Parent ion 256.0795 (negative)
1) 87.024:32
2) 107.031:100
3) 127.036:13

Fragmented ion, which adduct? [M-H]-. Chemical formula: C12H13F2NO3. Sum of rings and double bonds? 6. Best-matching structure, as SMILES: CN(CCC(=O)O)C(=O)c1ccc(C(F)F)cc1. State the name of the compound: 3-{1-[4-(difluoromethyl)phenyl]-N-methylformamido}propanoic acid. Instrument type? Bruker timsTOF Pro 2. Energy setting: 60 eV. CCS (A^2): 160.3.
